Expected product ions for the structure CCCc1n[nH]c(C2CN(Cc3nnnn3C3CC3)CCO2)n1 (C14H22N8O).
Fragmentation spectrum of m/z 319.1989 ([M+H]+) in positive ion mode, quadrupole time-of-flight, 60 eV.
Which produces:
84.0450  41 "C4H6NO+"
96.0561  71 "C4H6N3+"
98.0607  213 "C5H8NO+"
109.0639  387
112.0873  50 "C5H10N3+"
124.0871  31 "C6H10N3+"
125.0945  23
126.1033  32 "C6H12N3+"
133.0644  47
136.0876  50 "C7H10N3+"
137.0863  28
138.1030  1000 "C7H12N3+"
152.1186  25 "C8H14N3+"
162.1030  29 "C9H12N3+"
179.1296  29 "C9H15N4+"
181.1459  43 "C9H17N4+"
